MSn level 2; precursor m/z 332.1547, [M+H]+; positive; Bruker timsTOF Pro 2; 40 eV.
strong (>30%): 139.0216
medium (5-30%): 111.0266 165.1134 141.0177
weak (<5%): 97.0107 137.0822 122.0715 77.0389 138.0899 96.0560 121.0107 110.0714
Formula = C16H21N5OS
Smiles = CCc1ccsc1C(=O)N1CC(N2CCn3c(C)nnc3C2)C1
